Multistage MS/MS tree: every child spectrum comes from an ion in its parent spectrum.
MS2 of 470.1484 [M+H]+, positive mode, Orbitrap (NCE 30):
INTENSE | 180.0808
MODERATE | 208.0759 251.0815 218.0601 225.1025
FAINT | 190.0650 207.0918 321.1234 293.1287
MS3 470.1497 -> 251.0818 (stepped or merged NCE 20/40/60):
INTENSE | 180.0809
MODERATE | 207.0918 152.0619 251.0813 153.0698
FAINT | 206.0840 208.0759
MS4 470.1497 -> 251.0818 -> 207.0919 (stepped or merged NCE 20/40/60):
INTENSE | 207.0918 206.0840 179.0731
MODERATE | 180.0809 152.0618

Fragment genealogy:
C22H21F5N3O3+ -(C7H10F5NO)-> C15H11N2O2+ -(CO2)-> C14H11N2+
{"formula": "C22H20F5N3O3", "smiles": "CC(C)(C(=O)NCC(F)(F)C(F)(F)F)C(=O)NC1C(=O)Nc2ccccc2-c2ccccc21"}
